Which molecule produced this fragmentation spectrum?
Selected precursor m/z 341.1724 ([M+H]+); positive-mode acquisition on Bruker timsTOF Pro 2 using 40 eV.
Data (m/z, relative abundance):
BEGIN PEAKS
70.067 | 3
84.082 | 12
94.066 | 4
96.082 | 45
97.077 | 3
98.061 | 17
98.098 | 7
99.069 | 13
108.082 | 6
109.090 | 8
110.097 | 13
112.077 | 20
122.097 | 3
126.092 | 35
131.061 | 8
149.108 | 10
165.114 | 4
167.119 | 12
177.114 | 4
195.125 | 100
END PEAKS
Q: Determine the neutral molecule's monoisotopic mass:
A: 340.1648
Q: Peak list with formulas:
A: 195.125 C9H15N4O+; 126.092 C7H12NO+; 112.077 C6H10NO+; 110.097 C7H12N+; 109.090 C7H11N+; 98.061 C5H8NO+; 96.082 C6H10N+; 84.082 C5H10N+
Q: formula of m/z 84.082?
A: C5H10N+
Q: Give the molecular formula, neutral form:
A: C17H20N6O2
Q: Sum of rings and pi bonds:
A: 11
Q: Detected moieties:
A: alcohol, tertiary amine, benzene ring, piperidine
Q: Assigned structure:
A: OC1(Cn2ccnn2)CCCN(Cc2nc(-c3ccccc3)no2)C1
